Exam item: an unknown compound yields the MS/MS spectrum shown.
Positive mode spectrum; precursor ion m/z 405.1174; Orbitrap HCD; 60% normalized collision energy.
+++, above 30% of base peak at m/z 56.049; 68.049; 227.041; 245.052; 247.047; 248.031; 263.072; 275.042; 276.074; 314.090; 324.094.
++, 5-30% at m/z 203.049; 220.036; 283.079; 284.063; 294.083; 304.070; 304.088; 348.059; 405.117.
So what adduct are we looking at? [M+H]+. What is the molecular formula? C19H15F3N4O3. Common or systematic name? Tosufloxacin. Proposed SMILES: NC1CCN(c2nc3c(cc2F)c(=O)c(C(=O)O)cn3-c2ccc(F)cc2F)C1.
